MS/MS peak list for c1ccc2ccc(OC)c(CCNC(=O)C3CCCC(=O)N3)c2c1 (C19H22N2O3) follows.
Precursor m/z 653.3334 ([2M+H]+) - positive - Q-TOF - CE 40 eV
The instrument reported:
tall [> 30 %] | 185.0971 [C13H13O+] / 327.1714 [C19H23N2O3+]
medium [5–30 %] | 202.1234 [C13H16NO+]
short [≤ 5 %] | 98.0608 [C5H8NO+] / 170.0975 [C12H12N+]
